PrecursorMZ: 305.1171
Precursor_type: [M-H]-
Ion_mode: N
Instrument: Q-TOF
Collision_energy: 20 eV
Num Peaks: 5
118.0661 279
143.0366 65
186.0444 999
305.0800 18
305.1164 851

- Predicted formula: C15H19ClN4O
- What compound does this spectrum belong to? 2-(4-chloro-3,5-dimethyl-1H-pyrazol-1-yl)-1-[2-(1H-pyrrol-2-yl)pyrrolidin-1-yl]ethan-1-one
- Molecular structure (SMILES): N1(C(=O)Cn2nc(C)c(Cl)c2C)CCCC1c1ccc[nH]1
